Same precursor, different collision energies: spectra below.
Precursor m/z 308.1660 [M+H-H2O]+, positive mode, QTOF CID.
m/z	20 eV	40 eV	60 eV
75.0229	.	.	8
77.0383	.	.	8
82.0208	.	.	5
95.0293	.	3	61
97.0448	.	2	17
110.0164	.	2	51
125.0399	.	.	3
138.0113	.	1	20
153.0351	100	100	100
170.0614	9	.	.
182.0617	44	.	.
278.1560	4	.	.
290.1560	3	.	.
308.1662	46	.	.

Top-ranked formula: C17H24FNO4. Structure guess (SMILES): COc1ccc(F)cc1C(=O)NCC(C)(C)C1(O)CCOCC1.
